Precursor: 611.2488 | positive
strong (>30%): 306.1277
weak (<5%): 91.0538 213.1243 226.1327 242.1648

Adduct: [2M+H]+
Formula: C15H19N3O2S
Precursor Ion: C30H39N6O4S2+
Groups: sulfone; benzene ring
Smiles: CCC(c1ccccc1)c1nnc2n1CCS(=O)(=O)CC2
Instrument: Bruker timsTOF Pro 2
Collision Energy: 20/40/60 eV combined
Ccs: 250.1
